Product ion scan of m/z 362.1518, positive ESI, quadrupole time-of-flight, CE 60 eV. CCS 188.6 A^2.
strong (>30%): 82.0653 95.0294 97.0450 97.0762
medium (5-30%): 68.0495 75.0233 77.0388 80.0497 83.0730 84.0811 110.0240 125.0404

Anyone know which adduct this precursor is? [M+H]+
MolecularFormula: C18H20FN3O4
Which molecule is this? N-{1-[2-(4-fluorophenoxy)acetyl]piperidin-4-yl}-5-methyl-1,2-oxazole-3-carboxamide
Enter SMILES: Cc1cc(C(=O)NC2CCN(C(=O)COc3ccc(F)cc3)CC2)no1
